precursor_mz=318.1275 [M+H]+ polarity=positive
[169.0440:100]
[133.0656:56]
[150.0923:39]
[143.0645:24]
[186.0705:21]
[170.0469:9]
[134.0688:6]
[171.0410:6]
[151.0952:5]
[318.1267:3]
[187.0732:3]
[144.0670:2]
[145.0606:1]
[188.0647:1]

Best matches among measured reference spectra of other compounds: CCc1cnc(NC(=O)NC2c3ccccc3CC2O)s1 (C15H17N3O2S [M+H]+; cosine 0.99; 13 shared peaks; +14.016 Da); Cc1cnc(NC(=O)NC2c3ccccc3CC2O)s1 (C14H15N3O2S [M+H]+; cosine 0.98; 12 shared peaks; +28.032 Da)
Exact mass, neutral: 317.1198
Write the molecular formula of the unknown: C16H19N3O2S
Peak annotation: 169.0440 C7H9N2OS+; 150.0923 C9H12NO+; 133.0656 C9H9O+
SMILES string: CCCc1csc(NC(=O)NC2c3ccccc3CC2O)n1
What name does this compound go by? 1-[(1S,2R)-2-hydroxy-2,3-dihydro-1H-inden-1-yl]-3-(4-propyl-1,3-thiazol-2-yl)urea
Instrument: Bruker timsTOF Pro 2
Energy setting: 20 eV
CCS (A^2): 174.3
